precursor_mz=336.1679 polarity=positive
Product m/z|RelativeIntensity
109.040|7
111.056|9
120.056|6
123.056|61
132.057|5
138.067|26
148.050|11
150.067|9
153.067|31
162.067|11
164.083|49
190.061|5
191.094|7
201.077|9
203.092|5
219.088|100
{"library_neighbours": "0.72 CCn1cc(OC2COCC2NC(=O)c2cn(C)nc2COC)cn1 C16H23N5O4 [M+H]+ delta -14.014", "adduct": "[M+H]+", "candidate_formulas": "C9H23F2N5O6 (-3.0 ppm), C15H21N5O4 (+3.8 ppm), C15H22ClN7 (-5.7 ppm), C10H22ClN9O2 (+6.3 ppm), C20H21N3O2 (-8.2 ppm); 34 CHNOPSFCl formulas within 10 ppm", "formula": "C15H21N5O4", "precursor_ion": "C15H22N5O4+", "fragments": "164.083 C8H10N3O+; 162.067 C8H8N3O+; 153.067 C7H9N2O2+; 150.067 C7H8N3O+; 148.050 C7H6N3O+; 138.067 C6H8N3O+; 123.056 C6H7N2O+; 111.056 C5H7N2O+", "smiles": "COCc1nn(C)cc1C(=O)NC1COCC1Oc1cnn(C)c1", "name": "3-(methoxymethyl)-1-methyl-N-[(3S,4S)-4-[(1-methyl-1H-pyrazol-4-yl)oxy]oxolan-3-yl]-1H-pyrazole-4-carboxamide", "instrument": "Bruker timsTOF Pro 2", "collision_energy": "40 eV", "ccs": "176.7"}
